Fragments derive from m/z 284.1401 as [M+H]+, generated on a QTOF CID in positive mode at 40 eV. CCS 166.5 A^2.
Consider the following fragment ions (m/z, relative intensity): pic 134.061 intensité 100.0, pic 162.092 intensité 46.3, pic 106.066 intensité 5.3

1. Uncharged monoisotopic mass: 283.1321
2. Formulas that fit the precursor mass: C8H19ClFN7O (+1.6 ppm), C16H17N3O2 (+2.6 ppm), C9H14FN9O (+8.1 ppm); 20 CHNOPSFCl formulas within 10 ppm
3. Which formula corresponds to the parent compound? C16H17N3O2
4. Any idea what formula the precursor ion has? C16H18N3O2+
5. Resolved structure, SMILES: O=C(NC1CCCOC1c1ccncc1)c1ccccn1
6. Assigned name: N-[(2R,3S)-2-(pyridin-4-yl)oxan-3-yl]pyridine-2-carboxamide
